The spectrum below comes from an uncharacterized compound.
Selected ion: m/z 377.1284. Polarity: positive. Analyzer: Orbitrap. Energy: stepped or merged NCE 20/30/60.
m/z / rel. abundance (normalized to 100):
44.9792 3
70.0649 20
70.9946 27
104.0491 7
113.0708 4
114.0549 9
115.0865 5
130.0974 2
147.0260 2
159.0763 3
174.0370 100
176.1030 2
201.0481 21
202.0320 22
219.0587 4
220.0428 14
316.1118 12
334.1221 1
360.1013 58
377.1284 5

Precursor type [M+H]+; M(neutral) = 377.1284 - 1.0073 = 376.1211 Da.
There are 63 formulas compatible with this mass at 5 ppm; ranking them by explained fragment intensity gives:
C17H20N4O4S +1.6 ppm, 100%
C10H20N10O2S2 -0.2 ppm, 90%
C11H19F3N4O7 +1.4 ppm, 88%
C12H23F2N2O7P +0.1 ppm, 87%
C14H21FN4O5S -1.5 ppm, 86%
Checked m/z 202.0320 again - fits C11H8NOS+ under C17H20N4O4S, nothing fits under C10H20N10O2S2.
Of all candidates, C17H20N4O4S explains the product ions best (+1.6 ppm, RDBE 10).
Diagnostic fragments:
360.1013 C17H18N3O4S+, loss of ammonia (H3N)
202.0320 C11H8NOS+, loss of C6H13N3O3
201.0481 C11H9N2S+, loss of C6H12N2O4
174.0370 C10H8NS+, loss of C7H13N3O4
70.0649 C4H8N+, loss of C13H13N3O4S
Identified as NC(=O)NCCCC(NC(=O)Cc1csc(-c2ccccc2)n1)C(=O)O (molecular formula C17H20N4O4S).
